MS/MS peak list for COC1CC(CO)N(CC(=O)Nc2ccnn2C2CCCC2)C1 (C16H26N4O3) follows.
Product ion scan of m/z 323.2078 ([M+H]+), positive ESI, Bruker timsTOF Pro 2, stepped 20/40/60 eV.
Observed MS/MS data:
ProductMz,Rel. Int. %,ion
82.0655,3,C5H8N+
86.0606,5,C4H8NO+
112.0764,9,C6H10NO+
144.1027,94,C7H14NO2+
152.1189,4,C8H14N3+
255.1457,19,C11H19N4O3+
291.1819,4,C15H23N4O2+
323.2078,100,C16H27N4O3+
